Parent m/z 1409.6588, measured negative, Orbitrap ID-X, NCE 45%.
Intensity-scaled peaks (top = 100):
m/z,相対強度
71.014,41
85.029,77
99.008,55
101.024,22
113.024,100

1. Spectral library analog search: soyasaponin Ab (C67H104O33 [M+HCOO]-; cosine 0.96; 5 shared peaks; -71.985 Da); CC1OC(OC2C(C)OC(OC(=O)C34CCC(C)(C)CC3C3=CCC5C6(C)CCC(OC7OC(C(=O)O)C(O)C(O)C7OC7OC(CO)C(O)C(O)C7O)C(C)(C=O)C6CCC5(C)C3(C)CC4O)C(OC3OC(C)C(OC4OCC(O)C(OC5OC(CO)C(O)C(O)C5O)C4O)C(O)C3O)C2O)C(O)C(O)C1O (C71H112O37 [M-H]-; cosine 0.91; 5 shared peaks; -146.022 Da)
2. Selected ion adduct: [M-H]-
3. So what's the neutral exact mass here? 1410.6667
4. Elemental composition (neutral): C66H106O32
5. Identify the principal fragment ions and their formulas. 113.024 C5H5O3-, 101.024 C4H5O3-, 99.008 C4H3O3-, 85.029 C4H5O2-, 71.014 C3H3O2-
6. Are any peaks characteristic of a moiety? 113.024 = hexuronic-acid or hexose ring fragment
7. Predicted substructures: carboxylic acid, ester, alcohol, glycoside
8. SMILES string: CC1OC(OC2C(C)OC(OC3C(OC(=O)C45CCC(C)(C)CC4C4=CCC6C7(C)CCC(OC8OC(C(=O)O)C(O)C(O)C8OC8OC(CO)C(O)C(OC9OC(C)C(O)C(O)C9O)C8O)C(C)(CO)C7CCC6(C)C4(C)CC5)OC(CO)C(O)C3O)C(O)C2O)C(O)C(O)C1O
